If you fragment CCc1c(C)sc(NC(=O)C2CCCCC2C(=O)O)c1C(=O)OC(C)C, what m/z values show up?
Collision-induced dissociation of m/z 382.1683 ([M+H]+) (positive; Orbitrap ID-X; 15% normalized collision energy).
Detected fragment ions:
155.0701:8[C8H11O3+] 168.0478:100[C8H10NOS+] 228.1054:39[C11H18NO2S+] 304.1003:37[C16H18NO3S+] 322.1107:42[C16H20NO4S+] 364.1572:4[C19H26NO4S+] 382.1682:5[C19H28NO5S+]
